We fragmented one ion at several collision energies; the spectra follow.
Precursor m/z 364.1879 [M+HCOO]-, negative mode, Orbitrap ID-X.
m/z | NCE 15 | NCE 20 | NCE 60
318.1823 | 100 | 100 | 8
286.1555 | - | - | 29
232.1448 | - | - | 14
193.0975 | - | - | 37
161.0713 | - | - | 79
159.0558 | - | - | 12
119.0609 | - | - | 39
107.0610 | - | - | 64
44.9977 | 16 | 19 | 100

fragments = 318.1823 C17H24N3O3-; 286.1555 C16H20N3O2-; 232.1448 C13H18N3O-; 193.0975 C10H13N2O2-; 161.0713 C9H9N2O-; 159.0558 C9H7N2O-; 119.0609 C7H7N2-; 107.0610 C6H7N2-
formula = C17H25N3O3
smiles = COC(C)C(=O)Nc1cccc(NC(=O)CCC2CCNC2)c1
